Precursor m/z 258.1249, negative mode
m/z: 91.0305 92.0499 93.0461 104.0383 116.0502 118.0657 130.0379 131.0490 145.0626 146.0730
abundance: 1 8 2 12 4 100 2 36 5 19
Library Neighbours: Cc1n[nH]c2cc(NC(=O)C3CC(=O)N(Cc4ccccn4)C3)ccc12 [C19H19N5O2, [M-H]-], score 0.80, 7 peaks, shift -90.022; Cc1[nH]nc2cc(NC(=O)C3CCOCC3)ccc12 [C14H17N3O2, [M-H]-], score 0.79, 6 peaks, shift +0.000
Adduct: [M-H]-
Formula: C14H17N3O2
Precursor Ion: C14H16N3O2-
Rdbe: 8
Smiles: Cc1n[nH]c2cc(NC(=O)C3(O)CCCC3)ccc12
Instrument: Bruker timsTOF Pro 2
Collision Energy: 60 eV
